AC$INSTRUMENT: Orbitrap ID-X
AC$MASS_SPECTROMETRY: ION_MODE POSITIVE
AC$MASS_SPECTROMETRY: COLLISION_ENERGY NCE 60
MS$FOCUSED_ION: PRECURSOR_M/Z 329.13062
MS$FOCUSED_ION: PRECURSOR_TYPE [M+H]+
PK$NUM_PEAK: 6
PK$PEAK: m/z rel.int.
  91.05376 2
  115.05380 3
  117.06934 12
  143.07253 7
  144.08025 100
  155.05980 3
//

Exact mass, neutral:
328.1245
Which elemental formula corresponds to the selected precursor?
C18H21N2O2S+
Main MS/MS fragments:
144.08025 C10H10N+; 143.07253 C10H9N+
Suggest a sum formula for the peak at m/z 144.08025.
C10H10N+
What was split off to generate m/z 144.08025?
C8H11NO2S
Composition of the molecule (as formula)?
C18H20N2O2S
Rings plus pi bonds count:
10
What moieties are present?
sulfonamide; benzene ring; indole
What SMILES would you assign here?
Cc1ccc(S(=O)(=O)N(C)CCc2c[nH]c3ccccc23)cc1
